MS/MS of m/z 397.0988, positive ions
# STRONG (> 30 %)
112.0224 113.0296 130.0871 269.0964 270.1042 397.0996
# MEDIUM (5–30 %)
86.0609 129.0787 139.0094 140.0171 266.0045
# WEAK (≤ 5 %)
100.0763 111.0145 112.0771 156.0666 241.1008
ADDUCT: [M+H]+
CANDIDATE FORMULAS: C18H21ClN2O4S (+1.2 ppm), C11H15ClF6N6O (+3.8 ppm), C22H10F2N6 (-5.0 ppm); 209 CHNOPSFCl formulas within 10 ppm
FORMULA: C18H21ClN2O4S
FRAGMENTS: 266.0045 C12H9ClNO2S+, 140.0171 C6H6NOS+, 130.0871 C6H12NO2+, 129.0787 C6H11NO2+, 113.0296 C5H7NS+, 112.0224 C5H6NS+, 111.0145 C5H5NS+, 86.0609 C4H8NO+
DIAGNOSTIC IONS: 100.0763 = methylene-morpholinium
SMILES: Cc1nc(COc2ccc(Cl)cc2)sc1C(=O)N1CC(CO)OCC1C
INSTRUMENT: Bruker timsTOF Pro 2
COLLISION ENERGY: 20/40/60 eV combined
CCS: 197.9
